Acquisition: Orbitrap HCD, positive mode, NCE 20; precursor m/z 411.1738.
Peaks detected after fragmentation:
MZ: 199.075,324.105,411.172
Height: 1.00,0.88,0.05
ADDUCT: [M+H]+
FORMULA: C23H26N2O3S
FRAGMENTS: 324.105 C19H18NO2S+; 199.075 C13H11O2+
RDBE: 12
SMILES: CCOc1ccc2ccccc2c1C(=O)NCC(c1cccs1)N1CCOCC1
